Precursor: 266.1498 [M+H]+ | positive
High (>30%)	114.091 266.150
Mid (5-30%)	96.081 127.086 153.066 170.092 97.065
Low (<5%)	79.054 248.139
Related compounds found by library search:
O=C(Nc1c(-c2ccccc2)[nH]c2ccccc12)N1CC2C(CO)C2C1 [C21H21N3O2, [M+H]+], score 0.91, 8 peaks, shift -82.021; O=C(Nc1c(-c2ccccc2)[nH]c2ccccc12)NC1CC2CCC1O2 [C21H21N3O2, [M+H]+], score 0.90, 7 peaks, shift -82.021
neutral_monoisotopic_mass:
265.1426
Candidate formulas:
C11H21F2N3S (+0.4 ppm), C13H19N3O3 (-0.4 ppm), C8H20ClN7O (+2.8 ppm), C7H20N7O2P (+3.4 ppm), C10H20FN3O4 (-4.8 ppm)
Formula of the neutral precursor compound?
C13H19N3O3
Which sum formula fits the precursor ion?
C13H20N3O3+
Give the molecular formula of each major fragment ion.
170.092 C7H12N3O2+; 153.066 C7H9N2O2+; 127.086 C6H11N2O+; 114.091 C6H12NO+; 96.081 C6H10N+
Output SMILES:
CC(C)c1cc(NC(=O)NC2CC3CCC2O3)no1
Instrument:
Orbitrap ID-X
Which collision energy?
NCE 20
